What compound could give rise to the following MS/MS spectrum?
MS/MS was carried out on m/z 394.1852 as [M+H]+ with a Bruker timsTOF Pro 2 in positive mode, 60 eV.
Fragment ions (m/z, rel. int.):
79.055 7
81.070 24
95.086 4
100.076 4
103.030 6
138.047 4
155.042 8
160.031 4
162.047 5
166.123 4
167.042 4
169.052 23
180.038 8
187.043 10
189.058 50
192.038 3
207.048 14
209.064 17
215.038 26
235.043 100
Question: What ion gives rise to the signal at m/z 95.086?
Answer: C7H11+
Question: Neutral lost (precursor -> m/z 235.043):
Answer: C9H18FN
Question: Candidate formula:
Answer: C19H22F3N5O
Question: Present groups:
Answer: urea; pyridine; pyrrolidine; pyrazole; trifluoromethyl
Question: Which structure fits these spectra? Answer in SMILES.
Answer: O=C(Nc1ccn(-c2ncccc2C(F)(F)F)n1)N1CCCC1C1CCCC1
